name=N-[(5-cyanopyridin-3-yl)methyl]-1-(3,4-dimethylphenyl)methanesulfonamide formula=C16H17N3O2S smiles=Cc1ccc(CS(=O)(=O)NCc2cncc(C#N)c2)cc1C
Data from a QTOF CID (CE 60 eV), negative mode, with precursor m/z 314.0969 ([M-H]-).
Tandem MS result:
S > 30 %: 63.9610 103.0298 | M 5–30 %: 77.9632
